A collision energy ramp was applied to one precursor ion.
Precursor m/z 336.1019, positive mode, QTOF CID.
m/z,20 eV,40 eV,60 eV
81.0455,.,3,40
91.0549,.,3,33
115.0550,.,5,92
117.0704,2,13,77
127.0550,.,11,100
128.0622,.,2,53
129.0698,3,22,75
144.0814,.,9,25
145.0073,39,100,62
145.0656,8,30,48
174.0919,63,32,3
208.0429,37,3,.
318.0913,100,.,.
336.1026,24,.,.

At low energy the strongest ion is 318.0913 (C15H16N3O3S+), but at high energy 127.0550 (C10H7+) outgrows it.
ADDUCT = [M+H]+
FORMULA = C15H17N3O4S
SMILES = O=S(=O)(c1cn[nH]c1C)N1CC(C(=O)O)C(c2ccccc2)C1
